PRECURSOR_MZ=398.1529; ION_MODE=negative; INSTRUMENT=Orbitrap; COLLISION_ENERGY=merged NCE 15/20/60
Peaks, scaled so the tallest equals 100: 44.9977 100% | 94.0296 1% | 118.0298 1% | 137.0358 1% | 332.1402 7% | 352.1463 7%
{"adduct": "[M+HCOO]-", "formula": "C17H21F2N3O3", "groups": "amide, pyridine, piperidine", "smiles": "C(=O)(NC1CC1)C1CCCN(C(=O)c2cccc(OCC(F)F)n2)C1"}
